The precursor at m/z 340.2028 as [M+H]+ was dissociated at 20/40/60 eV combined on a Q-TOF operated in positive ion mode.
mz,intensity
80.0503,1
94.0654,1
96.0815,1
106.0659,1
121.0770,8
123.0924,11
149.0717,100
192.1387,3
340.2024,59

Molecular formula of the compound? C20H25N3O2
Structure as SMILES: Cc1ccc(NC(=O)NCC2CCCOC2c2ccccc2)c(C)n1
